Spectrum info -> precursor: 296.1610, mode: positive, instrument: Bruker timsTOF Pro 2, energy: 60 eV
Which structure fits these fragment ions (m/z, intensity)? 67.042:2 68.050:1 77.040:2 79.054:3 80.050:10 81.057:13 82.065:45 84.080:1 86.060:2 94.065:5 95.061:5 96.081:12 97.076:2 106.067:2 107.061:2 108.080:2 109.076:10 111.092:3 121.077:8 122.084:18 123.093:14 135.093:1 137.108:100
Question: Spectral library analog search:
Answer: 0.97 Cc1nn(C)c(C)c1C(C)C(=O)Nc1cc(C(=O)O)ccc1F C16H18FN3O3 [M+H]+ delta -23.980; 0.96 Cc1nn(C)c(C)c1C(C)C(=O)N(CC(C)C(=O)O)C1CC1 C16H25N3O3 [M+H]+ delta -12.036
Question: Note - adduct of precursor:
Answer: [M+H]+
Question: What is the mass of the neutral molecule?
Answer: 295.1532
Question: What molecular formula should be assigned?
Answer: C14H21N3O4
Question: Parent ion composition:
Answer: C14H22N3O4+
Question: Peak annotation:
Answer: 137.108 C8H13N2+; 123.093 C7H11N2+; 122.084 C7H10N2+; 109.076 C6H9N2+; 96.081 C6H10N+; 82.065 C5H8N+; 81.057 C5H7N+; 80.050 C5H6N+
Question: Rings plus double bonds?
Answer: 6
Question: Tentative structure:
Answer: Cc1nn(C)c(C)c1C(C)C(=O)N1CCOC(C(=O)O)C1
